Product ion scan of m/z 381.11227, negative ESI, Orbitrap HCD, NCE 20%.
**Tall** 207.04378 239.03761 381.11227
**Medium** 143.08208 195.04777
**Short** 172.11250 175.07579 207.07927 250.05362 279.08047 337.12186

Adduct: [M-H]-
Formula: C17H22N2O6S
Smiles: COCCN1CN(S(=O)(=O)c2cc(C(=O)O)cc3c2CCCC3)CC1=O
